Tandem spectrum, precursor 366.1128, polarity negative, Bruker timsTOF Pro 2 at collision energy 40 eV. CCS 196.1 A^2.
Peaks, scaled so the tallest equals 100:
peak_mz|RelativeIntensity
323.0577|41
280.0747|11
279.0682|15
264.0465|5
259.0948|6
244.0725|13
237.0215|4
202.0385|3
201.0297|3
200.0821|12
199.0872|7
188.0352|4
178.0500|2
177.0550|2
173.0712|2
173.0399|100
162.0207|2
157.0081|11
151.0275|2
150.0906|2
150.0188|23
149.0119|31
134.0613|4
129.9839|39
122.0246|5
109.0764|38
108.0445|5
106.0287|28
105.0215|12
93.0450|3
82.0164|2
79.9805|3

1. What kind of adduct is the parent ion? [M-H]-
2. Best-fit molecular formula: C16H21N3O5S
3. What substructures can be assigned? carboxylic acid; aniline nitrogen; sulfonamide; benzene ring; pyrazole
4. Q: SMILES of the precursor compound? CC(C)Oc1ccc(C(=O)O)cc1NS(=O)(=O)c1cnn(C(C)C)c1
